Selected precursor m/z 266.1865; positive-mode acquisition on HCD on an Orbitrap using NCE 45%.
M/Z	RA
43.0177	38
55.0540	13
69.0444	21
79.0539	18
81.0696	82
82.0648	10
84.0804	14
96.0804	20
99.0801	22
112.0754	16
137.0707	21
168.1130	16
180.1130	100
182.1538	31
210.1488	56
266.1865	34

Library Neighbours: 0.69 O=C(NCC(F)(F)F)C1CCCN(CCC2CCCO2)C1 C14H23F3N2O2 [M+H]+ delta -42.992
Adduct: [M+H]+
Formula: C14H23N3O2
Fragments: 180.1130 C9H14N3O+; 81.0696 C6H9+; 43.0177 C2H3O+
Groups: tertiary amine; piperidine
Smiles: Cc1noc(C2CCN(CC3CCCCO3)CC2)n1
